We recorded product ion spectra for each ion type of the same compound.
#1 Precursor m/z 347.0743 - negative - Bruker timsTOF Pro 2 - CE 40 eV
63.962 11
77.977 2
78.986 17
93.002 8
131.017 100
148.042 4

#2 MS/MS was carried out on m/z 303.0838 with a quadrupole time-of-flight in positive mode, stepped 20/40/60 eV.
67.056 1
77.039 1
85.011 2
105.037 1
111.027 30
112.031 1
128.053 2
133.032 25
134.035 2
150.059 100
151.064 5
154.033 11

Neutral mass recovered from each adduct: 302.0761 from 347.0743 as [M+HCOO]-, 302.0765 from 303.0838 as [M+H]+.
{"formula": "C12H18N2O3S2", "fragments": "from the [M+HCOO]- precursor, 131.017 C5H7O2S-; 93.002 C2H5O2S-; 78.986 CH3O2S-; 63.962 O2S-", "smiles": "O=C(NCCc1cccs1)NC1CCCS(=O)(=O)C1"}
